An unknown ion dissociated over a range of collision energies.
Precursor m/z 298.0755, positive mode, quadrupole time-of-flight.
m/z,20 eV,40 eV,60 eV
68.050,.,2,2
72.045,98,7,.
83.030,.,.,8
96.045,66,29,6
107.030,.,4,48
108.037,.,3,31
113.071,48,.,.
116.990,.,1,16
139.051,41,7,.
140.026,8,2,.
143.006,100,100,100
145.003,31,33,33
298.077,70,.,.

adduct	[M+H]+
formula	C13H13ClFN3O2
name	1-[(3-chloro-4-fluorophenyl)methyl]-3-[(3-methyl-1,2-oxazol-5-yl)methyl]urea
smiles	Cc1cc(CNC(=O)NCc2ccc(F)c(Cl)c2)on1
